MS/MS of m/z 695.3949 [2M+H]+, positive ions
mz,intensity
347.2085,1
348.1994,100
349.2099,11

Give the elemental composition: C15H24F3N5O
Instrument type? Bruker timsTOF Pro 2
Collision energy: 20 eV
